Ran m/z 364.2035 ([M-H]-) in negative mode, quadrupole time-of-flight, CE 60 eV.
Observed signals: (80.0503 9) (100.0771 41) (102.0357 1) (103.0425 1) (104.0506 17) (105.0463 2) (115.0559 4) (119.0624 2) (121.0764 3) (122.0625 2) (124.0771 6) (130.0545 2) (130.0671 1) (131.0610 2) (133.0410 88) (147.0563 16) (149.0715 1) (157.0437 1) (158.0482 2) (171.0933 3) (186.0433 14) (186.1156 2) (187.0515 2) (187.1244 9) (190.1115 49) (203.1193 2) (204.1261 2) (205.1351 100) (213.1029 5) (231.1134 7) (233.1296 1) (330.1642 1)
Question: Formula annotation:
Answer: C22H27N3O2
Question: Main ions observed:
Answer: 205.1351 C12H17N2O-; 190.1115 C11H14N2O-; 100.0771 C5H10NO-
Question: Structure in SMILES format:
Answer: Cc1ccc(NC(=O)C2Cc3ccccc3CN2)cc1NC(=O)C(C)(C)C
